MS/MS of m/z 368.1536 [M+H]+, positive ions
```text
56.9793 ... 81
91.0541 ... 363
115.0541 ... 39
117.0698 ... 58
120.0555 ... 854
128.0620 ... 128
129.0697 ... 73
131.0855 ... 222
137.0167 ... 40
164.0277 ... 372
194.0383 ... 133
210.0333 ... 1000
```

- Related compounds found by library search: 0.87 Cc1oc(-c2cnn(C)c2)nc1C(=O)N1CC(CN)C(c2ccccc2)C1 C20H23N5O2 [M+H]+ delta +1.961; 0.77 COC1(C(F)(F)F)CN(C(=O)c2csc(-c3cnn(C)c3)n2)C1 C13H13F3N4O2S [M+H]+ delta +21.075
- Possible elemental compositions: C19H21N5OS (-1.0 ppm), C14H24F2N3O4P (-2.5 ppm), C16H27F2NO2S2 (+3.3 ppm), C13H23ClF5N3O (+3.7 ppm), C16H22FN5O2S (-4.1 ppm); 37 CHNOPSFCl formulas within 5 ppm
- Assigned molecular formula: C19H21N5OS
- Any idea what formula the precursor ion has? C19H22N5OS+
- Identify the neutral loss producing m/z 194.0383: C11H14N2
- Hallmark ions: 91.0541 = benzyl/tropylium
- Number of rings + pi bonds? 12
- Structure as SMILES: Cn1cc(-c2nc(C(=O)N3CC(CN)C(c4ccccc4)C3)cs2)cn1
- MS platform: Orbitrap ID-X
- Energy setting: NCE 60%
